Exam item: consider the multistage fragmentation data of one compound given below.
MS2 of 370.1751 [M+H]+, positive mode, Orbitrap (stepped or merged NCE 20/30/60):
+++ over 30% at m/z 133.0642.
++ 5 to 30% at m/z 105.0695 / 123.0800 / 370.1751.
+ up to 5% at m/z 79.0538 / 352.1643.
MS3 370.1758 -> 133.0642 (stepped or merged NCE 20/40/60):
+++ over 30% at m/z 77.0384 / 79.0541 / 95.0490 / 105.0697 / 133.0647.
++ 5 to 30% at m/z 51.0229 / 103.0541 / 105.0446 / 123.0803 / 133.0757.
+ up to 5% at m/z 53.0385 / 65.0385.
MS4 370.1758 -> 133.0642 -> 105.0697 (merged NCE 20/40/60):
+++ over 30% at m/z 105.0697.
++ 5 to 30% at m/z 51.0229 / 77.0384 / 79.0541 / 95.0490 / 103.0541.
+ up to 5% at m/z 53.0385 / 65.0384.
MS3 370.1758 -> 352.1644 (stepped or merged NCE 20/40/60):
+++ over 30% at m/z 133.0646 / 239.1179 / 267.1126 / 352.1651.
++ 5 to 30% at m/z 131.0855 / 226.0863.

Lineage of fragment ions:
C20H24N3O4+ -(C11H15N3O3)-> C9H9O+ -(CO)-> C8H9+
C20H24N3O4+ -(H2O)-> C20H22N3O3+
Q: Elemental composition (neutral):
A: C20H23N3O4
Q: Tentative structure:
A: Cc1ccc(C(=O)Nc2cc(C(=O)N3CCOCC3)cn(C)c2=O)cc1C
